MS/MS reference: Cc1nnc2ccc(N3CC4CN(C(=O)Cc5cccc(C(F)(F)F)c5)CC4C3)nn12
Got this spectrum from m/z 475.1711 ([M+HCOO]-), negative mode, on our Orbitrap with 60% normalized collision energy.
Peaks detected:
strong (>30%): 44.9977
medium (5-30%): 133.0514 [C6H5N4-] 159.0420 185.0212 188.0933 [C9H10N5-]
weak (<5%): 148.0621 [C6H6N5-] 176.0511
